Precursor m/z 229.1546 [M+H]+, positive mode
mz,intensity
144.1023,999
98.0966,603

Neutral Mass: 228.1474
Formula: C11H20N2O3
Smiles: CC(C)NC(=O)NC1(C(=O)O)CCCCC1
Instrument: Orbitrap ID-X
Collision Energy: NCE 20%
